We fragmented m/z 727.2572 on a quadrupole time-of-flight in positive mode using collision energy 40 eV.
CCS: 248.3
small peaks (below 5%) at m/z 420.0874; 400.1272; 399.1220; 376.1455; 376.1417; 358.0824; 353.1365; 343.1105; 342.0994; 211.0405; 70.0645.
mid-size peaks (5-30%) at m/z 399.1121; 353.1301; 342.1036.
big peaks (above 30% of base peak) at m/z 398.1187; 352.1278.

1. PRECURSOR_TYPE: [2M+H]+
2. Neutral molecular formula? C17H21N3O4S
3. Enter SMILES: c12cc(S(=O)(=O)N3CCOC(c4cnn(C)c4)C3)ccc1OC(C)C2
